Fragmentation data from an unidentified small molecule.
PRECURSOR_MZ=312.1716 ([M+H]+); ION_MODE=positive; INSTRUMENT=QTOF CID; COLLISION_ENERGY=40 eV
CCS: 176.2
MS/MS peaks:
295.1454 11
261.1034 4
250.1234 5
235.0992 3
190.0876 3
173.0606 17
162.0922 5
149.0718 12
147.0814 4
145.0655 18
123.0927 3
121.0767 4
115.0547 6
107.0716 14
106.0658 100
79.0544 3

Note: [M+H]+ assumed; M = 312.1716 - 1.0073 = 311.1643 Da.
Note: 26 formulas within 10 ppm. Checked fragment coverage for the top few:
C15H22FN3O3 -0.6 ppm, 82%
C18H21N3O2 +3.0 ppm, 92%
C13H22ClN7 +5.8 ppm, 89%
C15H25N3O2S -7.8 ppm, 74%
C11H18FN9O +8.0 ppm, 82%
Product-ion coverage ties C18H21N3O2 with C13H22ClN7; formula assigned as C18H21N3O2 (+3.0 ppm, RDBE 10).
Top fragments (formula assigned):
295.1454 C18H19N2O2+, loss of ammonia (H3N)
173.0606 C11H9O2+, loss of C7H13N3
149.0718 C8H9N2O+, loss of C10H13NO
145.0655 C10H9O+, loss of C8H13N3O
106.0658 C7H8N+, loss of C11H14N2O2
Annotated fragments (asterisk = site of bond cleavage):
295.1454 *C1(C(=O)NCc2cccnc2C)CCc2c(OC)cccc21
173.0606 *C(=O)C1(*)CCc2c(OC)cccc21
149.0718 *C(=O)NCc1cccnc1C
145.0655 *C1(*)CCc2c(OC)cccc21
Identified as COc1cccc2c1CCC2(N)C(=O)NCc1cccnc1C (molecular formula C18H21N3O2).
